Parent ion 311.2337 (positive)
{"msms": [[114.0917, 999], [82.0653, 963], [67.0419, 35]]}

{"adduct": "[M+H]+", "candidate_formulas": "C14H31FN2O4 (-1.2 ppm), C17H30N2O3 (+2.5 ppm), C12H31ClN6O (+5.3 ppm), C11H31N6O2P (+5.8 ppm), C17H33ClF2 (+8.2 ppm); 11 CHNOPSFCl formulas within 10 ppm", "formula": "C17H30N2O3", "fragments": "114.0917 C6H12NO+; 82.0653 C5H8N+; 67.0419 C4H5N+", "smiles": "COC1CC(C(=O)N2CCC(OC3CCCC3)CC2)N(C)C1", "instrument": "Bruker timsTOF Pro 2", "collision_energy": "40 eV", "ccs": "181.0"}
